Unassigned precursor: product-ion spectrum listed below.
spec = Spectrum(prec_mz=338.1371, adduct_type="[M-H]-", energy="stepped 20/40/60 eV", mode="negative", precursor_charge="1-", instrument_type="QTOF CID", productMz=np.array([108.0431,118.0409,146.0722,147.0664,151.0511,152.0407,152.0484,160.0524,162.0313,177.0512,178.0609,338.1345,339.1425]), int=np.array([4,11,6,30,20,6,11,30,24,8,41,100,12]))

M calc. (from [M-H]-): 338.1371 + 1.0073 = 339.1444 Da
Taking C16H17N7O2 from the 47 candidates at 10 ppm (0.0 ppm error, RDBE 12).
Peak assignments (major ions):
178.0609 C8H8N3O2-, loss of C8H8N4
162.0313 C7H4N3O2-, loss of C9H12N4
160.0524 C8H6N3O-, loss of C8H10N4O
152.0484 C6H6N3O2-, loss of C10H10N4
151.0511 C7H7N2O2-, loss of C9H9N5
147.0664 C7H7N4-, loss of C9H9N3O2
146.0722 C8H8N3-, loss of C8H8N4O2
118.0409 C6H4N3-, loss of C10H12N4O2
Fragment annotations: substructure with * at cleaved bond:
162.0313 *C(*)Nc1ncc([N+](=O)[O-])cc1C
152.0484 *Nc1ncc([N+](=O)[O-])cc1C
147.0664 *N(*)c1nccn2nc(C)cc12
118.0409 *c1cc2c(*)nccn2n1
Spectrum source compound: Cc1cc2c(N3CC(Nc4ncc([N+](=O)[O-])cc4C)C3)nccn2n1, C16H17N7O2.
